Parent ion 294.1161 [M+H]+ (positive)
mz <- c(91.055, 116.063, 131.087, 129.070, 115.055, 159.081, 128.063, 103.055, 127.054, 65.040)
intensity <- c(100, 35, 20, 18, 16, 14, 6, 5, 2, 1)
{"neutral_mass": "293.1086", "formula": "C15H19NO3S", "diagnostic_ions": "91.055 = benzyl/tropylium", "groups": "amide; sulfone; benzene ring", "smiles": "O=C(c1ccc2c(c1)CCCC2)N1CCS(=O)(=O)CC1", "instrument": "Bruker timsTOF Pro 2", "collision_energy": "60 eV", "ccs": "172.2"}
